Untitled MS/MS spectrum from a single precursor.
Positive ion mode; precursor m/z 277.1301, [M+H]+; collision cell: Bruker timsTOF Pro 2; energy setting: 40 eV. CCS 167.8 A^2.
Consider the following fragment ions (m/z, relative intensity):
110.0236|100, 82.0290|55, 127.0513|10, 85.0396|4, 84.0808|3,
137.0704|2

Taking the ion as [M+H]+, the neutral mass is 277.1301 - 1.0073 = 276.1228 Da.
We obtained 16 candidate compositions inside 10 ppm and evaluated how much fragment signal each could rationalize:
C10H17FN4O4 -2.0 ppm, 100%
C13H16N4O3 +2.1 ppm, 100%
C11H21N2O4P -3.9 ppm, 100%
C8H17ClN8O +5.2 ppm, 100%
Tied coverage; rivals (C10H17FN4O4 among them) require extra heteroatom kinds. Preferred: C13H16N4O3, +2.1 ppm, RDBE 8.
Sub-formulas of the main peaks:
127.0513 C5H7N2O2+, loss of C8H10N2O
110.0236 C5H4NO2+, loss of C8H13N3O
85.0396 C3H5N2O+, loss of C10H12N2O2
82.0290 C4H4NO+, loss of C9H13N3O2
Formula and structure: C13H16N4O3; Cc1ncoc1C(=O)NC1CCCC1Oc1cn[nH]c1
